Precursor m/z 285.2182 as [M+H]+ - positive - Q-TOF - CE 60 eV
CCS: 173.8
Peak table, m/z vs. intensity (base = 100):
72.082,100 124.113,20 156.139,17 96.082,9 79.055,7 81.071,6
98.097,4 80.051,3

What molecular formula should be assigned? C15H28N2O3
Give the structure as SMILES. COCC1CCCN(C(C)C(=O)NCC2CCCO2)C1
